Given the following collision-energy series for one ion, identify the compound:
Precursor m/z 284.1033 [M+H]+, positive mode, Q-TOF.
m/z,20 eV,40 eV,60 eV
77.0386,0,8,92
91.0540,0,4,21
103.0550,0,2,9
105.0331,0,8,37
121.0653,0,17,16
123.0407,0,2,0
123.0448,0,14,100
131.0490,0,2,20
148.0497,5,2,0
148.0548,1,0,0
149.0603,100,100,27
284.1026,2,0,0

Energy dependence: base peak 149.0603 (C9H9O2+) at low CE -> 123.0448 (C7H7O2+) at high CE.
Give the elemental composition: C15H13N3O3. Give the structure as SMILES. O=c1n(Cc2ccc3c(c2)OCCO3)nc2ccccn12.
